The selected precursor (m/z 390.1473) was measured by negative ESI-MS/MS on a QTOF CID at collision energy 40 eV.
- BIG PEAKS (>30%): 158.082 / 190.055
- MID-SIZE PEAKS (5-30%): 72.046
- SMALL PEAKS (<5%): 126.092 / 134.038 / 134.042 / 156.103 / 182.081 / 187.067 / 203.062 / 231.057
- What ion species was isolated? [M-H]-
- What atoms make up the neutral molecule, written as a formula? C19H22FN3O5
- Name: 2-{3-[3-(3-fluoro-4-methylphenyl)-1,2,4-oxadiazol-5-yl]-N-(oxan-4-yl)propanamido}acetic acid
- Structure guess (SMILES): Cc1ccc(-c2noc(CCC(=O)N(CC(=O)O)C3CCOCC3)n2)cc1F
